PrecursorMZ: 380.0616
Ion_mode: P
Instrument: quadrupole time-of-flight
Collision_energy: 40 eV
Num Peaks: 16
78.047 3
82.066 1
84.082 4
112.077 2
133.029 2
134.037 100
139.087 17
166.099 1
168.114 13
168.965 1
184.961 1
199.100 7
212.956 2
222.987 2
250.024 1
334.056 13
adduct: [M+H]+
formula: C16H18BrN3O3
smiles: Cc1noc(C2CCCN(C(C(=O)O)c3ccccc3Br)C2)n1
